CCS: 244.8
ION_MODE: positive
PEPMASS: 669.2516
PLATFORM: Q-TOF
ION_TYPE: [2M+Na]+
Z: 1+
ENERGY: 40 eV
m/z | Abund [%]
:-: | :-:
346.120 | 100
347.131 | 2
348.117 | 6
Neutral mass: 323.1304. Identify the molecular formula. C15H21N3O3S.
